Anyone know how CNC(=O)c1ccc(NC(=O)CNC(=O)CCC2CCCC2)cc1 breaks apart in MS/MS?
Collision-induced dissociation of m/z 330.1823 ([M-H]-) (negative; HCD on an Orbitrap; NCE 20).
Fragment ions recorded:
149.0715 599 C8H9N2O-
180.1025 270 C10H14NO2-
206.0928 673 C10H12N3O2-
330.1823 999 C18H24N3O3-
